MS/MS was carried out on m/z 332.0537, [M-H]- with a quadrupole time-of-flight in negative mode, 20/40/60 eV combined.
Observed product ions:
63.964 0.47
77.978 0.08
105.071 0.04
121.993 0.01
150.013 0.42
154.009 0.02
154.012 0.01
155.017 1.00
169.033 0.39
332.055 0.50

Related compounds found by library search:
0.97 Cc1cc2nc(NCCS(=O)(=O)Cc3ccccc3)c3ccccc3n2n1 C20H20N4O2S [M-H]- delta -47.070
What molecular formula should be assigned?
C15H15N3O2S2
What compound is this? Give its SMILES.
c1ccccc1CS(=O)(=O)CCNc1ncnc2sccc12
